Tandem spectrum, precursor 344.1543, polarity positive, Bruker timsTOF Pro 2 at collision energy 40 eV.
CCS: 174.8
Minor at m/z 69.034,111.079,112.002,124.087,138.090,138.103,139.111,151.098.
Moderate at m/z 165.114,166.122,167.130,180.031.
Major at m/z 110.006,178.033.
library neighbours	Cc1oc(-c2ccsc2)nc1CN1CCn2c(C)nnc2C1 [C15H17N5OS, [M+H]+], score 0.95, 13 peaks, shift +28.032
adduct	[M+H]+
neutral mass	343.1467
candidate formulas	C17H21N5OS (+1.0 ppm), C12H16F3N9 (-3.1 ppm), C18H22N3O2P (+6.0 ppm), C17H18FN5O2 (+7.5 ppm); 50 CHNOPSFCl formulas within 10 ppm
formula	C17H21N5OS
fragments	178.033 C9H8NOS+; 167.130 C8H15N4+; 165.114 C8H13N4+; 151.098 C7H11N4+; 124.087 C6H10N3+
smiles	Cc1oc(-c2ccsc2)nc1CN1CCn2c(nnc2C(C)C)C1
